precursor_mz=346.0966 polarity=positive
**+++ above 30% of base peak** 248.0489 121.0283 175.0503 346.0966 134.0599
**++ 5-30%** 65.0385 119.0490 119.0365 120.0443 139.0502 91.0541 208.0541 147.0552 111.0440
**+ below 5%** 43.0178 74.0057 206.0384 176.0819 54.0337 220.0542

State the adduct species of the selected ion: [M+H]+. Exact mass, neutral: 345.0896. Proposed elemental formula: C15H15N5O3S. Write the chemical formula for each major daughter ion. 248.0489 C11H10N3O2S+, 208.0541 C9H10N3OS+, 206.0384 C9H8N3OS+, 139.0502 C6H7N2O2+, 74.0057 C2H4NS+, 65.0385 C5H5+, 43.0178 C2H3O+. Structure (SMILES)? o1nc(NC(=O)CSc2nnc(-c3ccc(O)cc3)n2C)cc1C. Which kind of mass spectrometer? Orbitrap ID-X, MSn scans merged into one pseudo-MS2. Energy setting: stepped or merged NCE 20/30/40/60.
